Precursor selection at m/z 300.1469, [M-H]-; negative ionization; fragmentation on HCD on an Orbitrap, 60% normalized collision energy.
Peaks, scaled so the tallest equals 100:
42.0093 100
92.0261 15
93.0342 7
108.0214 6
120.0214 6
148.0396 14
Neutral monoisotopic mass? 301.1539. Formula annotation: C15H19N5O2. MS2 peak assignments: 93.0342 C6H5O-, 92.0261 C4H2N3-. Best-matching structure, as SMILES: CC(C)Oc1ccc(C(=O)N2CCC(c3nn[nH]n3)C2)cc1.
